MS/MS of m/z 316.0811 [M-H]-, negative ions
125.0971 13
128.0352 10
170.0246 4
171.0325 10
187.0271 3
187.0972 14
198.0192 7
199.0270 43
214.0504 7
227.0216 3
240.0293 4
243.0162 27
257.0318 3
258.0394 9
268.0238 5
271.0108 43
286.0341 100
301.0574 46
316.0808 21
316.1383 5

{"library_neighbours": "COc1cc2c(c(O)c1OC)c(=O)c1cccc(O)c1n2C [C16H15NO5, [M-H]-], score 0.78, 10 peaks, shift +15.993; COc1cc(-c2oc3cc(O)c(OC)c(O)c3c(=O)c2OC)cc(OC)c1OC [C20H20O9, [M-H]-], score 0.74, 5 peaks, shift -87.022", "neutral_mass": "317.0899", "formula": "C16H15NO6", "fragments": "301.0574 C15H11NO6-, 286.0341 C14H8NO6-, 258.0394 C13H8NO5-", "class": "Benzoquinolines", "smiles": "COc1c(O)ccc2c(=O)c3c(O)cc(O)c(OC)c3n(C)c12", "name": "buxifoliadine-H", "reported_from": "Atalantia buxifolia", "instrument": "Orbitrap ID-X, MSn scans merged into one pseudo-MS2", "collision_energy": "stepped or merged NCE 20/30/40/60"}
